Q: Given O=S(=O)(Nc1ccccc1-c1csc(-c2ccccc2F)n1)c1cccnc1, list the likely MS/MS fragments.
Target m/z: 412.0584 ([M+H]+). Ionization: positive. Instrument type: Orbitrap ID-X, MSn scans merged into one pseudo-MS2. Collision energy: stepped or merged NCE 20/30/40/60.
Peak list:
strong [> 30 %]	270.0622, 237.0823, 149.0292, 139.0011, 122.0399, 117.0572
medium [5–30 %]	412.0582, 116.0494
